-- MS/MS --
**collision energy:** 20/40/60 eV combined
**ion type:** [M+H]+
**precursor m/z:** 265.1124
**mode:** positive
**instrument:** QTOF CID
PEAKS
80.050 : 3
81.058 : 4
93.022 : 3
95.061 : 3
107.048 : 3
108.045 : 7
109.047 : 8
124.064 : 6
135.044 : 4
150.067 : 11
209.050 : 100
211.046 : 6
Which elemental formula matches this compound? C12H16N4OS. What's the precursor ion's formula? C12H17N4OS+. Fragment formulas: 209.050 C8H9N4OS+; 108.045 C6H6NO+; 81.058 C5H7N+. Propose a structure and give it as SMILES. c1nc(OC)ccc1-n1cnnc1SC(C)CC.
